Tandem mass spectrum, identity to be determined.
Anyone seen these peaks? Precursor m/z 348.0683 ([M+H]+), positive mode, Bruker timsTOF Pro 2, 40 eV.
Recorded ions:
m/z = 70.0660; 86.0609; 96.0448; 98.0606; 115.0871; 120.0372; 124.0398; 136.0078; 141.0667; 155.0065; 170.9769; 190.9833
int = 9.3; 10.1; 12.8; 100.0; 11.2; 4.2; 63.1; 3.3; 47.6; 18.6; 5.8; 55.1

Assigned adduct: [M+H]+. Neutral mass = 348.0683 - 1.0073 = 347.0610 Da.
The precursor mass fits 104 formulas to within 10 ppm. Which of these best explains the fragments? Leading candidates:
C10H11F2N7O3S -0.6 ppm, 100%
C8H13F3N5O5P +1.1 ppm, 100%
C14H16Cl2FN3O2 +1.9 ppm, 100%
C12H12ClF2N5O3 +3.9 ppm, 100%
Tie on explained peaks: C14H16Cl2FN3O2 vs C10H11F2N7O3S. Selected C14H16Cl2FN3O2 at +1.9 ppm, RDBE 7.
Which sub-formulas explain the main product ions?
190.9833 C8H6Cl2F+, loss of C6H11N3O2
155.0065 C8H5ClF+, loss of C6H12ClN3O2
141.0667 C6H9N2O2+, loss of C8H8Cl2FN
124.0398 C6H6NO2+, loss of C8H11Cl2FN2
115.0871 C5H11N2O+, loss of C9H6Cl2FNO
98.0606 C5H8NO+, loss of C9H9Cl2FN2O
96.0448 C5H6NO+, loss of C9H11Cl2FN2O
The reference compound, CC(NC(=O)N1CCC(C(N)=O)C1)c1cc(F)c(Cl)cc1Cl, has the formula C14H16Cl2FN3O2.
